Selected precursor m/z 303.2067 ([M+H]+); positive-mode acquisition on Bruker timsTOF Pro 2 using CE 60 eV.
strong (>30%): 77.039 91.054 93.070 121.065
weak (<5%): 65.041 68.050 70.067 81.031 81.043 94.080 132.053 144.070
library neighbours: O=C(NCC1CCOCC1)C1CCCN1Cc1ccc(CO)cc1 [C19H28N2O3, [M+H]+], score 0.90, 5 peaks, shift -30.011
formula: C18H26N2O2
fragments: 121.065 C8H9O+; 93.070 C7H9+; 91.054 C7H7+; 77.039 C6H5+
diagnostic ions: 91.054 = benzyl/tropylium; 77.039 = phenyl
smiles: Cc1ccc(CNC(=O)CNC2CC2)c(OC2CCCC2)c1
